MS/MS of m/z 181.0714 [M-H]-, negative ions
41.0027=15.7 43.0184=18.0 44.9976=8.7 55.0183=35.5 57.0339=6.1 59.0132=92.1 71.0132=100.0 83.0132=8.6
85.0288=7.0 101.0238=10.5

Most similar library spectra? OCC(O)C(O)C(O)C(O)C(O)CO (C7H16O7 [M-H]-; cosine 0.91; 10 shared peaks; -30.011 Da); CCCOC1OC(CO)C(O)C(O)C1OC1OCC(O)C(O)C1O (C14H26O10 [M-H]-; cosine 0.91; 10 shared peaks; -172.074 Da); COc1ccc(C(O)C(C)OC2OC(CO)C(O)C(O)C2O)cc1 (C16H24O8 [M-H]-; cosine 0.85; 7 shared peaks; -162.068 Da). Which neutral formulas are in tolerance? C6H14O6 (-2.0 ppm), C5H9F3N4 (+4.1 ppm). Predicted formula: C6H14O6. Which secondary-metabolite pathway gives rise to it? Carbohydrates / Saccharides. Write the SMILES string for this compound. OC(CO)C(O)C(O)C(O)CO. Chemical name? Allitol. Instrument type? Orbitrap ID-X. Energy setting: 60% (normalized).
